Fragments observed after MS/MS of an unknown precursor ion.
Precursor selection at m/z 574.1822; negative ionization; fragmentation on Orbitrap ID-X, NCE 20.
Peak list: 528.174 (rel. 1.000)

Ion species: [M+HCOO]-
What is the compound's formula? C28H22F3N7O
Tentative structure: c1cc(C(=O)Nc2cc(-n3cnc(C)c3)cc(C(F)(F)F)c2)cc(Nc2nccc(-c3cccnc3)n2)c1C
Assigned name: Nilotinib
